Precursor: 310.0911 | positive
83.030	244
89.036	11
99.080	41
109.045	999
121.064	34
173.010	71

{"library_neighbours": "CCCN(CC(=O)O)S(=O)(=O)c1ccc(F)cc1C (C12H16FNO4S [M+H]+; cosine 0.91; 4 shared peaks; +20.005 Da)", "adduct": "[M+H]+", "candidate_formulas": "C15H16FNO3S (+1.1 ppm), C11H15F3N3O2P (-5.1 ppm), C9H18F3NO5S (-6.3 ppm), C10H19N3O4S2 (+6.9 ppm); 48 CHNOPSFCl formulas within 10 ppm", "formula": "C15H16FNO3S", "precursor_ion": "C15H17FNO3S+", "fragments": "121.064 C8H9O+; 109.045 C7H6F+", "diagnostic_ions": "109.045 = fluorobenzyl", "groups": "sulfonamide; benzene ring; aryl fluoride", "smiles": "Cc1ccc(F)cc1S(=O)(=O)NCCOc1ccccc1", "instrument": "Bruker timsTOF Pro 2", "collision_energy": "40 eV", "ccs": "176.1"}
